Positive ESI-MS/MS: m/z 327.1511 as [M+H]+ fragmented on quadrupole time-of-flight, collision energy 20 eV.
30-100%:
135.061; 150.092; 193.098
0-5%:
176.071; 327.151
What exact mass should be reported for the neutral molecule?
326.1431
The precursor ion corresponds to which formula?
C19H20FN2O2+
Label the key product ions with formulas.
193.098 C10H13N2O2+, 150.092 C9H12NO+, 135.061 C9H8F+
What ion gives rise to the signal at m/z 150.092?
C9H12NO+
What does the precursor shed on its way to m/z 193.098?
C9H7F
Give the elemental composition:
C19H19FN2O2
Unsaturation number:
11
Structure, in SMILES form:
CN1CCOc2ccc(C(=O)NC3CCc4cc(F)ccc43)cc21
